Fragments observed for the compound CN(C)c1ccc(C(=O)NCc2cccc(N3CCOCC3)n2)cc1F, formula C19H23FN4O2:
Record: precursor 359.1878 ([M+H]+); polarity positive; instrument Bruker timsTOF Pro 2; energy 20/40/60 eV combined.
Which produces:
+++ [above 30% of base peak] | 166.0670 359.1888
++ [5-30%] | 138.0719 123.0485
+ [below 5%] | 109.0455 118.0656 110.0503 91.0550
